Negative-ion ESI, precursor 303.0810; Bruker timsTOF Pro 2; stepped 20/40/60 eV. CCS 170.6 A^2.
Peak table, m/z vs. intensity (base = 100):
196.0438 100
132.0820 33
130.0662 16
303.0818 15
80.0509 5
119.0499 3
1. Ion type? [M-H]-
2. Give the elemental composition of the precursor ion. C15H15N2O3S-
3. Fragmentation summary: 196.0438 C9H10NO2S-, 132.0820 C9H10N-, 130.0662 C9H8N-, 80.0509 C5H6N-
4. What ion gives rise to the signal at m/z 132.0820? C9H10N-
5. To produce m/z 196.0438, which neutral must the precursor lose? C6H5NO
6. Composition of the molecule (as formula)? C15H16N2O3S
7. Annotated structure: Cc1[nH]ccc1C(=O)N(C)C1CS(=O)(=O)c2ccccc21
8. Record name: N-(1,1-dioxo-2,3-dihydro-1lambda6-benzothiophen-3-yl)-N,2-dimethyl-1H-pyrrole-3-carboxamide
